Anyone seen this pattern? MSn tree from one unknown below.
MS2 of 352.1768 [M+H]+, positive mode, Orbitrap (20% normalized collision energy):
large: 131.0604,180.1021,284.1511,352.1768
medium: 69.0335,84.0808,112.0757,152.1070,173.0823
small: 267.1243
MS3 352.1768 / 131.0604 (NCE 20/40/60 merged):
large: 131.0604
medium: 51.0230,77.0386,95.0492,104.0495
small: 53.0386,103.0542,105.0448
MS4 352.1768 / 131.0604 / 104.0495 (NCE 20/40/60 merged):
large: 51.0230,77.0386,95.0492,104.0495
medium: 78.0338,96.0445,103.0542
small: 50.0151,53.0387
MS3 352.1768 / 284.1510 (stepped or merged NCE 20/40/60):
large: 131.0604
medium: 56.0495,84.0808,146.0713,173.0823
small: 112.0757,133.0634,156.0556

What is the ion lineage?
C19H22N5O2+, minus C11H15N3O2 gives C8H7N2+, minus CHN gives C7H6N+
C19H22N5O2+, minus C4H4O gives C15H18N5O+
{"formula": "C19H21N5O2", "smiles": "O=C(C1CC1)N1CCCC(c2nc(Cc3ccc4[nH]ncc4c3)no2)C1"}
